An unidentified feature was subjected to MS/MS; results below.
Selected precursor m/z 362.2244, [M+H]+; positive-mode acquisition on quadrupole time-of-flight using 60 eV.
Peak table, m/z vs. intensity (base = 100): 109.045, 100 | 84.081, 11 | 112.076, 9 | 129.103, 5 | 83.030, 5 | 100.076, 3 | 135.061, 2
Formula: C20H28FN3O2. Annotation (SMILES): C1CC(C(NC(C)C(=O)N2CCCC(C(N)=O)C2)c2ccc(F)cc2)C1.
